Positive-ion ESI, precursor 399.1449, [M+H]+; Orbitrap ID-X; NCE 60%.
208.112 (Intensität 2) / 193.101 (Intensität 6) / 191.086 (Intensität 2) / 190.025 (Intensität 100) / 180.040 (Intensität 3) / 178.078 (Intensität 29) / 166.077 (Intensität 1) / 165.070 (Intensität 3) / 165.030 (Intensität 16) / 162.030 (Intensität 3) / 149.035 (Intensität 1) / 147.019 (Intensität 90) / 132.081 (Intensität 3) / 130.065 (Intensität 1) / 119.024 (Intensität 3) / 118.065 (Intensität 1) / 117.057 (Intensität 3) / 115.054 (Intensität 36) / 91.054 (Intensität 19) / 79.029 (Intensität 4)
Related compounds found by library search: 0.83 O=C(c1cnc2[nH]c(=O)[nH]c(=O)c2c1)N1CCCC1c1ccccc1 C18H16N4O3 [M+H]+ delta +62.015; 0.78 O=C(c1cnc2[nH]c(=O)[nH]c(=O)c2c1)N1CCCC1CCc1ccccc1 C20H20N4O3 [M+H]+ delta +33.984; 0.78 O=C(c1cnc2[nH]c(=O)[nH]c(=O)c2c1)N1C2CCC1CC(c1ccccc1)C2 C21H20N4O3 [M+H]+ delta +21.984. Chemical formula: C23H18N4O3. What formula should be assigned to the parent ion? C23H19N4O3+. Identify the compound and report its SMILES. c1(=O)[nH]c(=O)c2cc(C(=O)N3Cc4ccccc4C(c4ccccc4)C3)cnc2[nH]1.
